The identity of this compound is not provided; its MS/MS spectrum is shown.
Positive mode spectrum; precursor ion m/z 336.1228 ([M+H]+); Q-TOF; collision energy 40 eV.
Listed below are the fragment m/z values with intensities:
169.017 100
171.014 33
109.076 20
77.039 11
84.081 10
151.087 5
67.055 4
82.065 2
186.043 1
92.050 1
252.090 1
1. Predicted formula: C15H18ClN5O2
2. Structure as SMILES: o1nc(C2(NC(=O)c3[nH]nc(C4CC4)c3Cl)CCCC2)nc1C
